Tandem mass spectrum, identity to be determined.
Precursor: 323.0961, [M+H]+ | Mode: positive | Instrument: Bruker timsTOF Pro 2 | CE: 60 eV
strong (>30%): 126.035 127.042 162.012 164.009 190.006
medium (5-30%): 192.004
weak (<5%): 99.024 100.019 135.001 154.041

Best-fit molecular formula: C16H16ClFN2O2. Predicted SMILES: O=C(c1ccc(Cl)c2cccnc12)N1CCCC(F)(CO)C1.
